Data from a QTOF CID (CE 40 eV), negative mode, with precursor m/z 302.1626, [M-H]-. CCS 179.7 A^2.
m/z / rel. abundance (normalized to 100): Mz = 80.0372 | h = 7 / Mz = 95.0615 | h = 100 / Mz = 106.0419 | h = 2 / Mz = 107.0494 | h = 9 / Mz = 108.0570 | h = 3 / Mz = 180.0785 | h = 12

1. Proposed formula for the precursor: C15H20N5O2-
2. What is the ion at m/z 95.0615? C5H7N2-
3. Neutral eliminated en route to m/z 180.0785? C7H10N2
4. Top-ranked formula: C15H21N5O2
5. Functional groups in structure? ester; aniline nitrogen; imidazole; pyrimidine
6. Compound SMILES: CCOC(=O)c1cnc(NCCn2ccnc2CC)nc1C
7. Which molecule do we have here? ethyl 2-{[2-(2-ethyl-1H-imidazol-1-yl)ethyl]amino}-4-methylpyrimidine-5-carboxylate
